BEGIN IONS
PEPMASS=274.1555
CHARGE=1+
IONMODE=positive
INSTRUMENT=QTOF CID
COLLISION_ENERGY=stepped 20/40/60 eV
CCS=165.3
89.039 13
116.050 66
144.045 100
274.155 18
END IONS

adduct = [M+H]+
formula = C15H19N3O2
smiles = CN1CCOC(CNC(=O)c2ccc3cc[nH]c3c2)C1
name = N-[(4-methylmorpholin-2-yl)methyl]-1H-indole-6-carboxamide
